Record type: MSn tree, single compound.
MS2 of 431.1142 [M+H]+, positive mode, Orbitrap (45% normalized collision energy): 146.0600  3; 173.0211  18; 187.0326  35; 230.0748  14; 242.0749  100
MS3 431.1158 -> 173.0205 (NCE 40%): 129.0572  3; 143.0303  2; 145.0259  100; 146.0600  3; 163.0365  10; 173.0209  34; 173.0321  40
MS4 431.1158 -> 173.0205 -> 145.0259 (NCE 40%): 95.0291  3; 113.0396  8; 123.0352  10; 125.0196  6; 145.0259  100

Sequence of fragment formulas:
C21H18F3N4OS+ -(C13H14N4S)-> C8H4F3O+ -(CO)-> C7H4F3+
Q: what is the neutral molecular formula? C21H17F3N4OS. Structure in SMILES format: c1cc(C(=O)NCc2c(-c3ccccc3)nc3sc(CC)nn23)ccc1C(F)(F)F. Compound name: N-({2-ETHYL-6-PHENYLIMIDAZO[2,1-B][1,3,4]THIADIAZOL-5-YL}METHYL)-4-(TRIFLUOROMETHYL)BENZAMIDE.
